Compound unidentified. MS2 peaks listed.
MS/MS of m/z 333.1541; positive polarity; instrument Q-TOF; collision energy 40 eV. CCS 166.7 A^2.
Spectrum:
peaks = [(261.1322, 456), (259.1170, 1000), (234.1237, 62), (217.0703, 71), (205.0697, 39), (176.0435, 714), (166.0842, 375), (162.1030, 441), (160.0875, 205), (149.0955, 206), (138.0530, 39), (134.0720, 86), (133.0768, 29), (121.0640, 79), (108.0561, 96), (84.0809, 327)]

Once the [M+H]+ adduct is accounted for, M = 333.1541 - 1.0073 = 332.1468 Da.
52 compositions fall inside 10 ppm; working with C14H19F3N4O2 (+2.4 ppm; RDBE 6).
Main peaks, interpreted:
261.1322 C11H16F3N4+, loss of C3H4O2
259.1170 C11H14F3N4+, loss of C3H6O2
166.0842 C7H11F3N+, loss of C7H9N3O2
162.1030 C9H12N3+, loss of C5H8F3NO2
160.0875 C9H10N3+, loss of C5H10F3NO2
108.0561 C5H6N3+, loss of C9H14F3NO2
84.0809 C5H10N+, loss of C9H10F3N3O2; tetrahydropyridinium (piperidine type)
Each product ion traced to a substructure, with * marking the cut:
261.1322 *c1nccc(N2CCCC(NCC(F)(F)F)C2)n1
259.1170 *c1nccc(N2CCCC(NCC(F)(F)F)C2)n1
166.0842 *CCCC(C*)NCC(F)(F)F
162.1030 *c1nccc(N2CCCC(*)C2)n1
Verdict: CCOC(=O)c1nccc(N2CCCC(NCC(F)(F)F)C2)n1 (formula C14H19F3N4O2).
